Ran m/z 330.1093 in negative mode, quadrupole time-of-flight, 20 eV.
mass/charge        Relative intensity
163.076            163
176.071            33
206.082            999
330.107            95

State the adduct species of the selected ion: [M-H]-. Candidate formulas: C16H17N3O5 (-0.7 ppm), C17H18FN3OS (+3.4 ppm), C9H22FN5O3S2 (+5.3 ppm), C8H17F3N7O2P (+9.8 ppm); 58 CHNOPSFCl formulas within 10 ppm. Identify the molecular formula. C16H17N3O5. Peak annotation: 206.082 C11H12NO3-, 176.071 C10H10NO2-, 163.076 C10H11O2-. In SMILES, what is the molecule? COc1ccc2c(c1)OCC(C(=O)Nc1ccn(CC(=O)O)n1)C2.
